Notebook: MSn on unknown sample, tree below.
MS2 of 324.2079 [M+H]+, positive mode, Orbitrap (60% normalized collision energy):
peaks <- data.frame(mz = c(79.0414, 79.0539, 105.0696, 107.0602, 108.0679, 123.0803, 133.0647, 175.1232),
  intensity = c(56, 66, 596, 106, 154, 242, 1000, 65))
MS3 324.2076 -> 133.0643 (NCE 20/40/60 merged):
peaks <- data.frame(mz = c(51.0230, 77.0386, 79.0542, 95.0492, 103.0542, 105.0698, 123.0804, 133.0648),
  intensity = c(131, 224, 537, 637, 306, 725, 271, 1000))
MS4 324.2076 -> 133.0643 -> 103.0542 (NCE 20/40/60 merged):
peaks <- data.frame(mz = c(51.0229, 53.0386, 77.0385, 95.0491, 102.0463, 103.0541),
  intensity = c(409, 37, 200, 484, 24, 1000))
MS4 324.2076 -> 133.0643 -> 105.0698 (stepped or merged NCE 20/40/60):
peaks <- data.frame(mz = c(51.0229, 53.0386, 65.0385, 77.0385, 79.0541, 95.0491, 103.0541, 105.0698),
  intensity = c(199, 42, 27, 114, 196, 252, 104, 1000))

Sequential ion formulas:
C20H26N3O+ -(C11H17N3)-> C9H9O+ -(CH2O)-> C8H7+
C20H26N3O+ -(C11H17N3)-> C9H9O+ -(CO)-> C8H9+
formula: C20H25N3O
smiles: Cc1ccc(C)c(C(=O)NCC2CCN(c3ccncc3)CC2)c1
